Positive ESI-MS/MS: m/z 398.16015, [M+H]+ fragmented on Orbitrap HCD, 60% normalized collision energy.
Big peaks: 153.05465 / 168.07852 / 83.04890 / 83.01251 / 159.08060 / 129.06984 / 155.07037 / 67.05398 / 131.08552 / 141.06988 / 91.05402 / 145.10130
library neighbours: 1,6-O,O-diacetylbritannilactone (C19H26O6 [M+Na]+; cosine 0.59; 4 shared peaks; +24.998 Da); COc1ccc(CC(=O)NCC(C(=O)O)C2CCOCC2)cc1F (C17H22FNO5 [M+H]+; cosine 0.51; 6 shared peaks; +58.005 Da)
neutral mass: 397.1525
candidate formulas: C22H23NO6 (+0.8 ppm), C16H24FN7S2 (+2.5 ppm), C11H26ClF2N5O6 (-2.8 ppm), C16H25F2NO8 (-4.9 ppm); 56 CHNOPSFCl formulas within 5 ppm
formula: C22H23NO6
fragments: 168.07852 C9H12O3+; 153.05465 C8H9O3+; 83.04890 C5H7O+
class: Benzene and substituted derivatives / Nitrobenzenes
np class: Polyketides / Cyclic polyketides / 4-pyrone derivatives
name: Aureothin
smiles: COc1oc(C2CC(=CC(C)=Cc3ccc([N+](=O)[O-])cc3)CO2)c(C)c(=O)c1C
main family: Streptomycetaceae
